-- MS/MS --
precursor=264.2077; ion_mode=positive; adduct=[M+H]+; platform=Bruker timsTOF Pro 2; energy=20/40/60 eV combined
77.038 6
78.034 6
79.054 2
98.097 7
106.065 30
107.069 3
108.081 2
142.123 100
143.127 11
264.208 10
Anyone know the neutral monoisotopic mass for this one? 263.1998. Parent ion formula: C15H26N3O+. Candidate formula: C15H25N3O. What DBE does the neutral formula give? 5. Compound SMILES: CC(NCC1CCN(CCO)CC1)c1cccnc1.
